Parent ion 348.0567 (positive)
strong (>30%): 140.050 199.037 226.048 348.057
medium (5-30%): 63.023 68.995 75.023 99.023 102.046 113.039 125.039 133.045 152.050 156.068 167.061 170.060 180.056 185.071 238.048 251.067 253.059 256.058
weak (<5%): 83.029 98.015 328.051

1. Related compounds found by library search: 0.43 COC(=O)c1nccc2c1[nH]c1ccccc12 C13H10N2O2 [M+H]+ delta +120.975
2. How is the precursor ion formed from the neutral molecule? [M+H]+
3. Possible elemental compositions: C14H7F6N3O (+0.3 ppm), C11H17ClF2NO5P (-1.9 ppm), C15H3F2N9 (+4.3 ppm), C14H13N5O2S2 (-4.7 ppm); 55 CHNOPSFCl formulas within 5 ppm
4. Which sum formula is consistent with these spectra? C14H7F6N3O
5. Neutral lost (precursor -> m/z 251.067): C2F3O
6. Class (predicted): Organoheterocyclic compounds > Pyridines and derivatives > Phenylpyridines
7. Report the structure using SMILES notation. FC(F)(F)Oc1ccc(-c2ccc3nnc(C(F)(F)F)n3c2)cc1
8. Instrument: Orbitrap ID-X, MSn scans merged into one pseudo-MS2
9. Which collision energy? stepped or merged NCE 20/40/60/75
